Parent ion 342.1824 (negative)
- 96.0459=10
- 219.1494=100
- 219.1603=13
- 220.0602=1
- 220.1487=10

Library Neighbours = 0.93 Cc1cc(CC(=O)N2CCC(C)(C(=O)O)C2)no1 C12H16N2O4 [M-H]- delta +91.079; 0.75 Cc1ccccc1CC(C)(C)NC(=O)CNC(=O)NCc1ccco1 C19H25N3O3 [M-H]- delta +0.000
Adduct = [M-H]-
Formula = C19H25N3O3
Smiles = Cc1ccccc1C(C)(C)CNC(=O)CNC(=O)NCc1ccco1
Name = 2-({[(furan-2-yl)methyl]carbamoyl}amino)-N-[2-methyl-2-(2-methylphenyl)propyl]acetamide
Instrument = Bruker timsTOF Pro 2
Collision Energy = 40 eV
Ccs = 186.6
